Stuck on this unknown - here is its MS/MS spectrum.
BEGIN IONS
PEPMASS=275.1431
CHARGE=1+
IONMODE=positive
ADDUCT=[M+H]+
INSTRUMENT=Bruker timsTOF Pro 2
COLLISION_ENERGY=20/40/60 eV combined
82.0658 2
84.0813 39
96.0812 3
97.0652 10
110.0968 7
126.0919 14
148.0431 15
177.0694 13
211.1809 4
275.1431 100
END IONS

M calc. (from [M+H]+): 275.1431 - 1.0073 = 274.1358 Da
10 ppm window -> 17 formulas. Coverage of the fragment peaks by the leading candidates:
C12H20ClFN4 -0.8 ppm, 46%
C10H16F2N6O +1.7 ppm, 94%
C12H22N2O3S +2.6 ppm, 98%
C13H15FN6 +5.8 ppm, 59%
The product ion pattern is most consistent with C12H22N2O3S (mass error +2.6 ppm, RDBE 3).
Fragments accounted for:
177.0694 C6H13N2O2S+, loss of C6H10O
148.0431 C5H10NO2S+, loss of C7H13NO
126.0919 C7H12NO+, loss of C5H11NO2S
97.0652 C6H9O+, loss of C6H14N2O2S
84.0813 C5H10N+, loss of C7H13NO3S; tetrahydropyridinium (piperidine type)
These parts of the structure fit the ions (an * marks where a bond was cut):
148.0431 *S(=O)(=O)N1CCCCC1
126.0919 *N1CCC2(CCOC2)C1
84.0813 *N1CCCCC1
The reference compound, O=S(=O)(N1CCCCC1)N1CCC2(CCOC2)C1, has the formula C12H22N2O3S.
